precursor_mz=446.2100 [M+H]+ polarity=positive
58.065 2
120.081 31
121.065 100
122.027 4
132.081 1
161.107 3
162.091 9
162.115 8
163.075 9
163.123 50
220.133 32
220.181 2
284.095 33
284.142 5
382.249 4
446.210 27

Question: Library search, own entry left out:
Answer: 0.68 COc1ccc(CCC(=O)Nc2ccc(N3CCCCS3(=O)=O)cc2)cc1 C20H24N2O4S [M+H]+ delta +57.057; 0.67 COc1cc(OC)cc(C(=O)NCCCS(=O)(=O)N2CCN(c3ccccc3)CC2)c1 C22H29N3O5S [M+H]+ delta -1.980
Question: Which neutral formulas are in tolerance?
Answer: C23H31N3O4S (-1.8 ppm), C21H25F2N7O2 (-2.4 ppm), C23H29ClFN5O (-3.9 ppm), C19H33ClN5O3P (+4.0 ppm), C17H37Cl2N5O2S (-4.0 ppm); 71 CHNOPSFCl formulas within 5 ppm
Question: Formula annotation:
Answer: C23H31N3O4S
Question: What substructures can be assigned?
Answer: amide; methoxy; aniline nitrogen; sulfonamide; benzene ring; piperazine
Question: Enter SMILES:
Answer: COc1ccc(CCC(=O)NCCCS(=O)(=O)N2CCN(c3ccccc3)CC2)cc1
Question: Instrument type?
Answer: Orbitrap ID-X
Question: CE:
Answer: merged NCE 20/30/60
